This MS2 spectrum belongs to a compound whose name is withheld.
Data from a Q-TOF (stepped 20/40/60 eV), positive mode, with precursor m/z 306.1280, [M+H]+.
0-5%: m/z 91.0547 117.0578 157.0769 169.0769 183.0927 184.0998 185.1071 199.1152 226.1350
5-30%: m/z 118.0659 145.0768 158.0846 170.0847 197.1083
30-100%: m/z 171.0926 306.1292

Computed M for [M+H]+: 306.1280 - 1.0073 = 305.1207
Formula: C15H19N3O2S, +3.0 ppm, RDBE 8 (one of 41 candidates at 10 ppm).
Fragment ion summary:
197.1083 C13H13N2+, loss of C2H7NO2S
184.0998 C12H12N2+, loss of C3H8NO2S
183.0927 C12H11N2+, loss of C3H9NO2S
171.0926 C11H11N2+, loss of C4H9NO2S
170.0847 C11H10N2+, loss of C4H10NO2S
158.0846 C10H10N2+, loss of C5H10NO2S
145.0768 C9H9N2+, loss of C6H11NO2S
118.0659 C8H8N+, loss of C7H12N2O2S
Suggested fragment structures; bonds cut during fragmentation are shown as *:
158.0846 *C(*)c1nc(-c2ccccc2)c[nH]1
145.0768 *c1nc(-c2ccccc2)c[nH]1
The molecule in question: 1-methanesulfonyl-3-(4-phenyl-1H-imidazol-2-yl)piperidine (C15H19N3O2S), SMILES CS(=O)(=O)N1CCCC(c2nc(-c3ccccc3)c[nH]2)C1.
Can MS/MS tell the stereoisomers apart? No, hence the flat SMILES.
